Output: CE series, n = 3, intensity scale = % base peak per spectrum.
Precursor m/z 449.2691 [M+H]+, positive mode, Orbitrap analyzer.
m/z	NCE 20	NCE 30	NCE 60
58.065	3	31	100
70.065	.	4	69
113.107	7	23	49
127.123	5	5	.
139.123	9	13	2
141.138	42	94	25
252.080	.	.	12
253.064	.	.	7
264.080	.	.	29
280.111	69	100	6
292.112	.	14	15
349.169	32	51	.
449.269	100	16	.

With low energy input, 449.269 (C22H37N6O2S+) is the prominent product ion; with high energy input, 58.065 (C3H8N+) is.
Anyone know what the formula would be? C22H36N6O2S
Predicted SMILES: CCOC(=O)c1sc2nc(CN(C)C)nc(N(C)CCCN3CCN(C)CC3)c2c1C
